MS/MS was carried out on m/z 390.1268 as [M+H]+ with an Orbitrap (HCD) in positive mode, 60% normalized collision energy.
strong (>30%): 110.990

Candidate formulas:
C22H19N3O2S (-0.7 ppm), C19H17F2N3O4 (+2.1 ppm), C12H28N3O5PS2 (-3.3 ppm); 67 CHNOPSFCl formulas within 5 ppm
Top-ranked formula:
C22H19N3O2S
Major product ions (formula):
110.990 C5H3OS+
Total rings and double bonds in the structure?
15
Predicted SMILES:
CC(C)c1ccc(NC(=O)c2cccs2)c(-c2nc3ccccc3[nH]c2=O)c1
